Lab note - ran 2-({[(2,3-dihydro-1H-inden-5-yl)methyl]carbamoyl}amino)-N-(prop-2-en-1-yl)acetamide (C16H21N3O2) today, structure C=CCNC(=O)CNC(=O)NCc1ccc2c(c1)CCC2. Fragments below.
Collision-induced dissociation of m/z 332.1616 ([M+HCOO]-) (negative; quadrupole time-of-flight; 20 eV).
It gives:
m/e & Height & annotation \\
113.073 & 100 & C5H9N2O- \\
286.156 & 82 & C16H20N3O2- \\
229.098 & 42 & C13H13N2O2- \\
139.052 & 6 & C6H7N2O2- \\
